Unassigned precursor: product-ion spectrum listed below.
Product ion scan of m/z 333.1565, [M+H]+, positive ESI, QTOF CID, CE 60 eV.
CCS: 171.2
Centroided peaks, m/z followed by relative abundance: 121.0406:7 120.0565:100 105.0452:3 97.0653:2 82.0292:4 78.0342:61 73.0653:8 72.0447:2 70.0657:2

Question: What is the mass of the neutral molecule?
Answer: 332.1485
Question: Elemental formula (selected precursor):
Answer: C16H21N4O4+
Question: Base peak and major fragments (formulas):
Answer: 120.0565 C6H6N3+, 82.0292 C4H4NO+, 78.0342 C5H4N+, 73.0653 C4H9O+
Question: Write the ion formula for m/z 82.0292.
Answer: C4H4NO+
Question: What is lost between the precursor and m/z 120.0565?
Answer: C10H15NO4
Question: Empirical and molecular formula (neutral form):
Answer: C16H20N4O4
Question: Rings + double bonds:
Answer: 9
Question: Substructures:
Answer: carboxylic acid; amide; pyridine
Question: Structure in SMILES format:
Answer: CCC(C)(CC(=O)O)NC(=O)CCc1nc(-c2ccccn2)no1
